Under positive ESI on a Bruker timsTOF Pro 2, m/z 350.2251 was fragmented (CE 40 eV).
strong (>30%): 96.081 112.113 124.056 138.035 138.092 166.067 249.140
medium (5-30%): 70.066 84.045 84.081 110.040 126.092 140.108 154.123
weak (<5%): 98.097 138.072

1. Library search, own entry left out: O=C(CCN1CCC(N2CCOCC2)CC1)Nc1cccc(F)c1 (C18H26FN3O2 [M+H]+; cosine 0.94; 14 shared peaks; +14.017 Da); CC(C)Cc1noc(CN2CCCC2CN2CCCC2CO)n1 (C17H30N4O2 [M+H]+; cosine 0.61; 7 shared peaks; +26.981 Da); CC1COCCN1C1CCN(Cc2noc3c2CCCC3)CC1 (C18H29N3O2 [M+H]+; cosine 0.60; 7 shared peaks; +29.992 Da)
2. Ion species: [M+H]+
3. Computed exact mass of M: 349.2166
4. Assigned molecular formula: C19H28FN3O2
5. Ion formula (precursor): C19H29FN3O2+
6. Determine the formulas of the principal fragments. 249.140 C14H18FN2O+; 166.067 C9H9FNO+; 140.108 C8H14NO+; 138.092 C8H12NO+; 138.035 C7H5FNO+; 124.056 C7H7FN+; 112.113 C7H14N+; 96.081 C6H10N+
7. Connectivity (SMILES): Fc1cccc(NC(=O)CCN2CCC(N3CCCOCC3)CC2)c1
